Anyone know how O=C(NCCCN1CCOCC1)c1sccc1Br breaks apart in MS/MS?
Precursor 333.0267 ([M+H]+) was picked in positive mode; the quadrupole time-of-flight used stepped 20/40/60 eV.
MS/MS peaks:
333.0272=393 / 245.9588=435 / 217.9270=84 / 188.9011=999 / 160.9054=20
CCS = 162.8
